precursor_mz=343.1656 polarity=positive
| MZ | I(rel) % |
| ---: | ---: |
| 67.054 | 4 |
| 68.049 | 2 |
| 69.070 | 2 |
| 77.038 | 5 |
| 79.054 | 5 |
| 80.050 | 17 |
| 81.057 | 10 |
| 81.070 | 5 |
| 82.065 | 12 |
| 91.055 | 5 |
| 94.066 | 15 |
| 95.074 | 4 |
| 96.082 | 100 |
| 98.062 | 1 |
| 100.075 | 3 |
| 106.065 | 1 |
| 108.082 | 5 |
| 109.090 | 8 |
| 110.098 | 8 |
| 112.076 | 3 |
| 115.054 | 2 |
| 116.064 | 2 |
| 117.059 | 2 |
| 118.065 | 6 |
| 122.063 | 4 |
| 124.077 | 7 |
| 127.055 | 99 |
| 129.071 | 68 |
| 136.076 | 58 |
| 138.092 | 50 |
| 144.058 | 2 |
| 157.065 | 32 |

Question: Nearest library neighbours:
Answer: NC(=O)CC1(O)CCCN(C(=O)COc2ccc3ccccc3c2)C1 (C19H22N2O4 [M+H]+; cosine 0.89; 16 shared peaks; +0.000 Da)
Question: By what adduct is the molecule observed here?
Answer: [M+H]+
Question: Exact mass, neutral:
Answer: 342.1580
Question: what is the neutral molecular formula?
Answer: C19H22N2O4
Question: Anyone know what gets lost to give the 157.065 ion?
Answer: C8H14N2O3
Question: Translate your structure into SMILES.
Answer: NC(=O)CC1(O)CCCN(C(=O)COc2cccc3ccccc23)C1
Question: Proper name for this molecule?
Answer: 2-{3-hydroxy-1-[2-(naphthalen-1-yloxy)acetyl]piperidin-3-yl}acetamide
Question: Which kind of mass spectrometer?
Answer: Bruker timsTOF Pro 2
Question: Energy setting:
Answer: 60 eV
Question: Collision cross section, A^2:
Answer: 175.3
